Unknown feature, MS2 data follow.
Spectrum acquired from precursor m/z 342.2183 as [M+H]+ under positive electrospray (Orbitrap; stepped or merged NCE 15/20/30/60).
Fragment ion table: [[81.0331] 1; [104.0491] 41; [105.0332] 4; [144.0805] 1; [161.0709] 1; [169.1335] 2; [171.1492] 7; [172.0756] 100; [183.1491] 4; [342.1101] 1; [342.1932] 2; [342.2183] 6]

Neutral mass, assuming [M+H]+: 342.2183 - 1.0073 = 341.2110 Da.
Candidate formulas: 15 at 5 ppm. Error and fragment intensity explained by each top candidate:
C17H28FN3O3 -1.3 ppm, 37%
C20H27N3O2 +2.0 ppm, 100%
C10H25F2N9O2 +3.2 ppm, 70%
Going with C20H27N3O2 here - most fragments fit it, +2.0 ppm off, RDBE 9.
Consistent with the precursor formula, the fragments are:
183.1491 C10H19N2O+, loss of C10H9NO
172.0756 C11H10NO+, loss of C9H18N2O
171.1492 C9H19N2O+, loss of C11H9NO
Fragments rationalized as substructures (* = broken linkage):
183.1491 *CN1CCN(CC2CCCO2)CC1
172.0756 *Cc1oc(-c2ccccc2)nc1C
171.1492 *N1CCN(CC2CCCO2)CC1
Output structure Cc1nc(-c2ccccc2)oc1CN1CCN(CC2CCCO2)CC1, formula C20H27N3O2.
